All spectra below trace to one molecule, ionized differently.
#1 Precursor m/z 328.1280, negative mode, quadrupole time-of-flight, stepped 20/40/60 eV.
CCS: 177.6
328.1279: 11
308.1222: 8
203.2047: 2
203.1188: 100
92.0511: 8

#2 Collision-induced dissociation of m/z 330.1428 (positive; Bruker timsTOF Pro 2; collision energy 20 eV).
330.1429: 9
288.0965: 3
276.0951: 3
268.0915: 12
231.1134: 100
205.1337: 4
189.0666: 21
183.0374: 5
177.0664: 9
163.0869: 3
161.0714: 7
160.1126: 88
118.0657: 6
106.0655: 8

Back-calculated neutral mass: 329.1353 from 328.1280 as [M-H]-; 329.1355 from 330.1428 as [M+H]+.
formula: C15H18F3N3O2
fragments: from the [M+H]+ precursor, 268.0915 C12H12F2N3O2+, 231.1134 C13H15N2O2+, 189.0666 C10H9N2O2+, 177.0664 C9H9N2O2+, 160.1126 C11H14N+
smiles: O=C(CN(CC1CC1)c1ccccc1)NC(=O)NCC(F)(F)F
name: 1-{2-[(cyclopropylmethyl)(phenyl)amino]acetyl}-3-(2,2,2-trifluoroethyl)urea
